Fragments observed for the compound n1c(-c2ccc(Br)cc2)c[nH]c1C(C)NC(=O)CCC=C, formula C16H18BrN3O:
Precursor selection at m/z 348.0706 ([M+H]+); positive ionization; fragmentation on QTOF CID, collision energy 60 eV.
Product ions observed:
+++ (> 30 %): 117.0578 169.0769 [C11H9N2+] 170.0844 [C11H10N2+] | ++ (5–30 %): 89.0393 90.0470 102.0471 143.0734 144.0693 [C9H8N2+] 168.9654 249.0033 [C11H10BrN2+] | + (≤ 5 %): 115.0547
CCS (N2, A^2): 179.7
